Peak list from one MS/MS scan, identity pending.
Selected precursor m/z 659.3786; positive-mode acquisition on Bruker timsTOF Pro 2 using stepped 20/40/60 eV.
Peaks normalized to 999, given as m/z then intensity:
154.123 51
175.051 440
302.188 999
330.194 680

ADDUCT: [2M+H]+
FRAGMENTS: 330.194 C17H24N5O2+, 154.123 C9H16NO+
FORMULA: C17H23N5O2
SMILES: CCC1(C)CCCN(C(=O)c2ccc(OC)c(-n3cnnn3)c2)C1
